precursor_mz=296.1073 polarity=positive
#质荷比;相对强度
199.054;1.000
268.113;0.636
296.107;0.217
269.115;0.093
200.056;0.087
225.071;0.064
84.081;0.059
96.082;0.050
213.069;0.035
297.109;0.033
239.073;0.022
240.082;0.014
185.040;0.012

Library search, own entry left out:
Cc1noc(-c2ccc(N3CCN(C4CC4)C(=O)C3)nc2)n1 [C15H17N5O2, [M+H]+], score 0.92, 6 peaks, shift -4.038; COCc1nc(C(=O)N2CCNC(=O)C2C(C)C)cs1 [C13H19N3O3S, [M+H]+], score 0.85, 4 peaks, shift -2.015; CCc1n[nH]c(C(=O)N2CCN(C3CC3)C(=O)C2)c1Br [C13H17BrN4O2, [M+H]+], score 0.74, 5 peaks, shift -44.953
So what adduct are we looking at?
[M+H]+
So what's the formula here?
C13H17N3O3S
Can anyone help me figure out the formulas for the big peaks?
268.113 C12H18N3O2S+; 225.071 C10H13N2O2S+; 199.054 C8H11N2O2S+
Which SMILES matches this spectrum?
CS(=O)(=O)c1ccc(N2CCN(C3CC3)C(=O)C2)nc1
Which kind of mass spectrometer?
Bruker timsTOF Pro 2
Which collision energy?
20 eV
CCS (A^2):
174.0
